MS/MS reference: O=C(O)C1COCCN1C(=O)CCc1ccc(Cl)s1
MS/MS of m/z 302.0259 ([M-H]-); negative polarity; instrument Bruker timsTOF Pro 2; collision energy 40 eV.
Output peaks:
mass, intensity
109.011, 100.0
116.957, 12.3
130.051, 26.1
134.991, 8.6
135.028, 8.5
142.972, 7.3
188.978, 25.5
222.059, 7.6
